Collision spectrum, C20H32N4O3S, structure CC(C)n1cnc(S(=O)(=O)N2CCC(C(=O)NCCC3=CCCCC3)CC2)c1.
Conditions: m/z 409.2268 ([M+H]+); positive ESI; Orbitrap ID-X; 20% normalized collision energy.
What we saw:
BIG PEAKS:
409.226 [C20H33N4O3S+]
MID-SIZE PEAKS:
284.106 [C12H18N3O3S+], 301.133 [C12H21N4O3S+]
SMALL PEAKS:
111.091 [C6H11N2+], 256.111 [C11H18N3O2S+], 313.133 [C13H21N4O3S+]
